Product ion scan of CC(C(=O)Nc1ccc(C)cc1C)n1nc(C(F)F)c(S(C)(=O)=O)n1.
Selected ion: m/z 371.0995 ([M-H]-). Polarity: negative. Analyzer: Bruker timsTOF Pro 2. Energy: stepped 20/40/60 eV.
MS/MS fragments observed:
strong [> 30 %]: 78.985 [CH3O2S-]; 196.000 [C4H4F2N3O2S-]. medium [5–30 %]: 224.031 [C6H8F2N3O2S-]; 371.099 [C15H17F2N4O3S-]. weak [≤ 5 %]: 63.962 [O2S-]; 112.031; 118.992; 140.063.
